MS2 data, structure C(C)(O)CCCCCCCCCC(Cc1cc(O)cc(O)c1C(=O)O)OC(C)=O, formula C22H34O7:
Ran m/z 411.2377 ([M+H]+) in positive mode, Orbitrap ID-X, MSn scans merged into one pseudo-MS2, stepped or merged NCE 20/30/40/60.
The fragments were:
>30% at m/z 333.206 [C20H29O4+].
5-30% at m/z 315.196 [C20H27O3+] 167.034 [C8H7O4+] 297.185 [C20H25O2+] 149.023 [C8H5O3+] 207.065 [C11H11O4+] 65.039 [C5H5+] 177.055 [C10H9O3+].
<5% at m/z 217.086 [C13H13O3+] 149.060 [C9H9O2+] 95.085 [C7H11+] 193.049 [C10H9O4+].
